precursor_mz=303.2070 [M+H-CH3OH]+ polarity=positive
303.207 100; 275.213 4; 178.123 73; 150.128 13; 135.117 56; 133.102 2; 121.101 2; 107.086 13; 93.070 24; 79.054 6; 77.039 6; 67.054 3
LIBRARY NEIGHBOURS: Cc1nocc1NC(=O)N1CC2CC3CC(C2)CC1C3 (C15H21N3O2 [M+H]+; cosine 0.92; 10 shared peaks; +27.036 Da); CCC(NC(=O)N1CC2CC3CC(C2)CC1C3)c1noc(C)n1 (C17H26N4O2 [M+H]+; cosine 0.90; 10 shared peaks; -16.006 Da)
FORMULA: C19H30N2O3
GROUPS: ester; methoxy; urea
SMILES: COC(=O)C1(CNC(=O)N2CC3CC4CC(C3)CC2C4)CCCC1
INSTRUMENT: Bruker timsTOF Pro 2
COLLISION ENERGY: 20/40/60 eV combined
CCS: 173.9
